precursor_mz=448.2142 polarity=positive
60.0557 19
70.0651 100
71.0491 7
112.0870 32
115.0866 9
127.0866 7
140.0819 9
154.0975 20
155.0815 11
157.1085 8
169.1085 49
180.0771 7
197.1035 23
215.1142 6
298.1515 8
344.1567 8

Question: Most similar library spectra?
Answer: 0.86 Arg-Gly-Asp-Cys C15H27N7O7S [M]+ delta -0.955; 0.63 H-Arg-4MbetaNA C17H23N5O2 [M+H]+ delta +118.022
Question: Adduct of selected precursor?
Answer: [M+H]+
Question: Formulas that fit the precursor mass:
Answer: C18H31F5N3O2P (-1.1 ppm), C22H30ClF4N3 (+1.1 ppm), C16H29N7O8 (-1.9 ppm), C16H32ClF2N5O5 (+2.1 ppm), C21H34FNO6S (-4.8 ppm); 67 CHNOPSFCl formulas within 5 ppm
Question: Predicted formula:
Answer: C16H29N7O8
Question: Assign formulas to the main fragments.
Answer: 169.1085 C7H13N4O+; 112.0870 C5H10N3+; 70.0651 C4H8N+
Question: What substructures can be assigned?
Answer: carboxylic acid; amide; alcohol; primary amine; guanidine
Question: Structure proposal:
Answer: NC(N)=NCCCC(N)C(=O)NCC(=O)NC(CCC(=O)O)C(=O)NC(CO)C(=O)O
Question: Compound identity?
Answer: Arg-gly-glu-ser
Question: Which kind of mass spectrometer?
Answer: Orbitrap ID-X
Question: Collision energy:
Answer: 45% (normalized)
